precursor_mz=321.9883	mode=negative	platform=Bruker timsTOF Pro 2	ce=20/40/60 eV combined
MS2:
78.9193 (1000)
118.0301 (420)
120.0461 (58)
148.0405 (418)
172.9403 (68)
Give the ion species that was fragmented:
[M-H]-
Which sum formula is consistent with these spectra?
C14H11BrFNO2
Formula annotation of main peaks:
172.9403 C6H3BrF-; 148.0405 C8H6NO2-; 118.0301 C7H4NO-; 78.9193 Br-
Structure, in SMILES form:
O=C(Nc1cccc(CO)c1)c1c(F)cccc1Br
Putative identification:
2-bromo-6-fluoro-N-[3-(hydroxymethyl)phenyl]benzamide
